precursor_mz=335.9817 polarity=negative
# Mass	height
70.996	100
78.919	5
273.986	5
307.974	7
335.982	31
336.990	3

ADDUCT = [M-H]-
FORMULA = C13H12BrN3OS
GROUPS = amide, benzene ring, aryl bromide
SMILES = Cc1nnsc1C(=O)NC1(c2cccc(Br)c2)CC1
INSTRUMENT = Bruker timsTOF Pro 2
COLLISION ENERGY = 20/40/60 eV combined
CCS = 234.7
